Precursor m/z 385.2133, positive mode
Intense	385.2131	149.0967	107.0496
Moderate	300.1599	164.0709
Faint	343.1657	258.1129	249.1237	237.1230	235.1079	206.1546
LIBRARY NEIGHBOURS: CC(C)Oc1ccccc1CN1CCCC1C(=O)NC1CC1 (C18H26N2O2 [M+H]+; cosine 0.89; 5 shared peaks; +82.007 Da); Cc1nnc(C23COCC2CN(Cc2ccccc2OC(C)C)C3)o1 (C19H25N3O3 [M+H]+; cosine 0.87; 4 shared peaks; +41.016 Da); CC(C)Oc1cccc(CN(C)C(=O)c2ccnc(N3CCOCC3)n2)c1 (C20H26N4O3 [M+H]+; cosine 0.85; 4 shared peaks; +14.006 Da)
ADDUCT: [M+H]+
FORMULA: C22H28N2O4
SMILES: CCN(CC(=O)Nc1ccc2c(c1)OCCO2)Cc1ccccc1OC(C)C
NAME: N-(2,3-dihydro-1,4-benzodioxin-6-yl)-2-[ethyl({[2-(propan-2-yloxy)phenyl]methyl})amino]acetamide
INSTRUMENT: Bruker timsTOF Pro 2
COLLISION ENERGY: 20 eV
CCS: 193.5
